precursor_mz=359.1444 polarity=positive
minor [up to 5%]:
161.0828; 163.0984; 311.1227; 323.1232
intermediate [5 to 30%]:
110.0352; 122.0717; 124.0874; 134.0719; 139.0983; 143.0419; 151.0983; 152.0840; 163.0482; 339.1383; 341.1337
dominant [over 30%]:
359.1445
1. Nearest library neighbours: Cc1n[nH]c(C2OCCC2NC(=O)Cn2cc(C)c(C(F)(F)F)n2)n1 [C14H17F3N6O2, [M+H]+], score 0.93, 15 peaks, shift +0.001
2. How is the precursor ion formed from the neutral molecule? [M+H]+
3. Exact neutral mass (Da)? 358.1365
4. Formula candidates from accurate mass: C15H21F2N4O2P (+0.3 ppm), C14H17F3N6O2 (+1.7 ppm), C16H23FN2O4S (+2.4 ppm), C8H19F5N6O4 (-4.7 ppm), C17H24FO5P (+7.2 ppm); 92 CHNOPSFCl formulas within 10 ppm
5. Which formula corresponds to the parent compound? C14H17F3N6O2
6. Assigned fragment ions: 341.1337 C14H16F3N6O+; 339.1383 C14H17F2N6O2+; 163.0482 C6H6F3N2+; 151.0983 C7H11N4+; 124.0874 C6H10N3+
7. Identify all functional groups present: amide, pyrazole, trifluoromethyl
8. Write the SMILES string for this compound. Cc1n[nH]c(C2OCCC2NC(=O)Cn2nc(C(F)(F)F)cc2C)n1
9. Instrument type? Bruker timsTOF Pro 2
10. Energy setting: 20/40/60 eV combined
11. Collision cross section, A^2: 170.8
